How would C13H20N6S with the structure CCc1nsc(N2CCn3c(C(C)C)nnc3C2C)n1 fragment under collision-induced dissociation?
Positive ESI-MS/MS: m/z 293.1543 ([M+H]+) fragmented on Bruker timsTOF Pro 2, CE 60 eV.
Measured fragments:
69.0446:5 71.9902:3 74.0060:5 88.0211:6 96.0557:19 101.0172:8 112.0868:3 122.0716:100 123.0793:45 136.0864:3 137.0822:4 138.1030:33 150.1034:3 162.0779:2 165.1136:2 190.1086:2 206.1405:4
